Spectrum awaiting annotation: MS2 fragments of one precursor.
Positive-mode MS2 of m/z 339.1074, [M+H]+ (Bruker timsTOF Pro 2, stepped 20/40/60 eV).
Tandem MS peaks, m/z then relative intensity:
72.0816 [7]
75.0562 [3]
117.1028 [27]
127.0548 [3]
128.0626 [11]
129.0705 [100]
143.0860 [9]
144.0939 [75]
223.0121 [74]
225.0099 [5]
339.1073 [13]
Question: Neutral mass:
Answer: 338.0994
Question: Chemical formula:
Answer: C16H23BrN2O
Question: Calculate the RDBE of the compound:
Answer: 6
Question: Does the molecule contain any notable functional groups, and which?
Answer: amide; secondary amine; benzene ring; aryl bromide
Question: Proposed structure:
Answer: CC(C)NCC(=O)NC1CCCCc2cc(Br)ccc21
